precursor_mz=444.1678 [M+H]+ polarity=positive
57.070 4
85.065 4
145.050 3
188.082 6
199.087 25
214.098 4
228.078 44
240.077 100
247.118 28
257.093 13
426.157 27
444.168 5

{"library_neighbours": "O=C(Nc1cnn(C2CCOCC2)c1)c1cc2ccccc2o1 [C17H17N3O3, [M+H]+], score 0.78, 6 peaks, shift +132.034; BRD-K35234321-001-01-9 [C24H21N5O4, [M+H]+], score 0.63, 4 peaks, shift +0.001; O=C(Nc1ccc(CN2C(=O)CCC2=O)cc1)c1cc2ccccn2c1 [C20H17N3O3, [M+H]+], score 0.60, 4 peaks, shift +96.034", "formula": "C24H21N5O4", "np_class": "Alkaloids > Anthranilic acid alkaloids", "groups": "lactam; secondary amine; benzene ring; pyrimidine", "smiles": "CC1NC2N(C1=O)c1ccccc1C21CC2C(=O)N(C)C(O1)c1nc3ccccc3c(=O)n12", "name": "Cottoquinazoline F", "reported_from": "Aspergillus fischeri", "instrument": "Orbitrap ID-X", "collision_energy": "20% (normalized)"}
